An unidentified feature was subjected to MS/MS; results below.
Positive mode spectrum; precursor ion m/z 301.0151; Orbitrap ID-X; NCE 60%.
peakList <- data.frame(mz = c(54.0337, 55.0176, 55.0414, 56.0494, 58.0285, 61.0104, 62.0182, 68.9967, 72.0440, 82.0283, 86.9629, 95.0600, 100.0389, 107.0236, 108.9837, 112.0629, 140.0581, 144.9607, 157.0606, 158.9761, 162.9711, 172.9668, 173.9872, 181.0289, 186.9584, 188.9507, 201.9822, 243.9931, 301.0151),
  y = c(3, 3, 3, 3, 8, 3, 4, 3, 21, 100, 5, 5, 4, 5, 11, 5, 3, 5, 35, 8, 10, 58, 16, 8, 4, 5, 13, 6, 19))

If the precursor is [M+H]+, then M = 301.0151 - 1.0073 = 300.0078 Da.
Candidates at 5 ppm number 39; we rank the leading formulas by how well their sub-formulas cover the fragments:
C12H10Cl2N2O3 +3.3 ppm, 98%
C11H10ClN2O4P +3.8 ppm, 98%
C8H11ClFN2O5P 0.0 ppm, 97%
Equal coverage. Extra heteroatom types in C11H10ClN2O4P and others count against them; C12H10Cl2N2O3 stands (+3.3 ppm, RDBE 8).
How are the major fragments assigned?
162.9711 C6H5Cl2O+, loss of C6H6N2O2
157.0606 C6H9N2O3+, loss of C6H2Cl2
112.0629 C5H8N2O+, loss of C7H3Cl2O2
108.9837 C6H2Cl+, loss of C6H9ClN2O3
95.0600 C5H7N2+, loss of C7H4Cl2O3
Pieces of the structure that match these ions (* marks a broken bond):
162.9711 *Oc1ccc(Cl)c(Cl)c1
157.0606 *Oc1cc(=O)n(C)c(=O)n1C
Matched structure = 6-(3,4-dichlorophenoxy)-1,3-dimethyl-2,4(1H,3H)-pyrimidinedione, C12H10Cl2N2O3, c1(Oc2cc(=O)n(C)c(=O)n2C)ccc(Cl)c(Cl)c1
Some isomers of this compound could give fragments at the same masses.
